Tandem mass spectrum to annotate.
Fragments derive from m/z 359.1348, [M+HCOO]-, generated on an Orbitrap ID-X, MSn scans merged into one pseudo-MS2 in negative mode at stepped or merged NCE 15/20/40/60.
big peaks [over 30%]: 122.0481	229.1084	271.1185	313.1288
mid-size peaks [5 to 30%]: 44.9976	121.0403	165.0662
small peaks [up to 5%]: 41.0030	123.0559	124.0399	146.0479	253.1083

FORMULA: C16H18N4O3
SMILES: CC(=O)Nc1ccc(Oc2ccc(NC(C)=O)c(N)c2)cc1N
